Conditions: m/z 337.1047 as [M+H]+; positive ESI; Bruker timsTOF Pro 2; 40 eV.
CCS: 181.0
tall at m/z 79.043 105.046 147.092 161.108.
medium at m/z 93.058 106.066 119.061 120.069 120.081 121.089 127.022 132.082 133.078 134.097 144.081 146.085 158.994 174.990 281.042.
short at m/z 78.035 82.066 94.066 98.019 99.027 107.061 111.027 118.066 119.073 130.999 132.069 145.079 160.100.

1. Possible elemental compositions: C10H19F3N2O5S (+2.2 ppm), C16H20N2O2S2 (+2.4 ppm), C21H20S2 (-9.6 ppm); 92 CHNOPSFCl formulas within 10 ppm
2. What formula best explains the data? C16H20N2O2S2
3. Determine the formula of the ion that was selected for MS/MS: C16H21N2O2S2+
4. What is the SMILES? S(=O)(=O)(c1sc(C)cc1C)N1CC(C)(C)C1c1ccncc1
